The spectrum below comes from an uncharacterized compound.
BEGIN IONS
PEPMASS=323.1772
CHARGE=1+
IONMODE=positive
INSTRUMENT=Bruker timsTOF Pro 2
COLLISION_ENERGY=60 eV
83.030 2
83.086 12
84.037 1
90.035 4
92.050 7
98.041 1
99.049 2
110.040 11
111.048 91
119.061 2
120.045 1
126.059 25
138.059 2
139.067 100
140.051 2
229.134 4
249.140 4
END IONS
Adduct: [M+H]+
Formula: C17H23FN2O3
Rdbe: 7
Groups: ester; amide; aniline nitrogen; benzene ring; aryl fluoride
Smiles: CCOC(=O)CNc1ccc(F)c(NC(=O)C2CCCCC2)c1
Name: ethyl 2-[(3-cyclohexaneamido-4-fluorophenyl)amino]acetate
